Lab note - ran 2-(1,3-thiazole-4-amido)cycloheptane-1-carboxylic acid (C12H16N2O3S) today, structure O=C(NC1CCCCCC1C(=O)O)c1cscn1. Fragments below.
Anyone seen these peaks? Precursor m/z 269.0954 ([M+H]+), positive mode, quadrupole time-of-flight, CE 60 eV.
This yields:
intense (> 30 %)	67.055 [C5H7+], 83.991 [C3H2NS+], 95.086 [C7H11+], 111.986 [C4H2NOS+]
moderate (5–30 %)	65.040, 77.040 [C6H5+], 93.071 [C7H9+]
faint (≤ 5 %)	79.055 [C6H7+], 81.071 [C6H9+], 87.044 [C4H7O2+], 103.053 [C8H7+]
Collision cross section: 157.1
